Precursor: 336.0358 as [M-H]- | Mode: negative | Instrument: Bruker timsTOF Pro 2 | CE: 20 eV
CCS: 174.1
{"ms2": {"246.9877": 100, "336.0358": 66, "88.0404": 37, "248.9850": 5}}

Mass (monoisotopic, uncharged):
337.0426
Which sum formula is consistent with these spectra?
C14H16BrN3O2
Which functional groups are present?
amide; methoxy; benzene ring; imidazole; aryl bromide
Output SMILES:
c1(C(C)NC(=O)COC)nc(-c2ccc(Br)cc2)c[nH]1
